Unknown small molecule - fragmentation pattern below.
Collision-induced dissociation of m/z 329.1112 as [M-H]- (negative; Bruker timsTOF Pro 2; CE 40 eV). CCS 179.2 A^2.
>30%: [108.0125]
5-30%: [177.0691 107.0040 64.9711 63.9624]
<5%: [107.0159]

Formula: C15H23ClN2O2S
Rdbe: 5
Groups: tertiary amine, sulfonamide, benzene ring, pyrrolidine, aryl chloride
Smiles: CCNS(=O)(=O)C1CCN(Cc2c(C)cc(Cl)cc2C)C1
Name: 1-[(4-chloro-2,6-dimethylphenyl)methyl]-N-ethylpyrrolidine-3-sulfonamide
